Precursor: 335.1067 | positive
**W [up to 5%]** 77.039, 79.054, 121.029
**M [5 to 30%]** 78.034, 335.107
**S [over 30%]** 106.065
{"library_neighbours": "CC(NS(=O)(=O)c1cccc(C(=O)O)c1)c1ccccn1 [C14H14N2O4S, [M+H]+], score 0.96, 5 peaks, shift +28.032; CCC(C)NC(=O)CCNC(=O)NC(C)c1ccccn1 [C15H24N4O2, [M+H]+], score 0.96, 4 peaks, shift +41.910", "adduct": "[M+H]+", "neutral_mass": "334.0987", "candidate_formulas": "C16H18N2O4S (+2.1 ppm), C11H13F3N6O3 (-2.1 ppm), C13H20Cl2N4O2 (+9.3 ppm); 88 CHNOPSFCl formulas within 10 ppm", "formula": "C16H18N2O4S", "fragments": "106.065 C7H8N+, 78.034 C5H4N+", "smiles": "CCOC(=O)c1cccc(S(=O)(=O)NC(C)c2ccccn2)c1", "instrument": "Bruker timsTOF Pro 2", "collision_energy": "20/40/60 eV combined", "ccs": "179.4"}
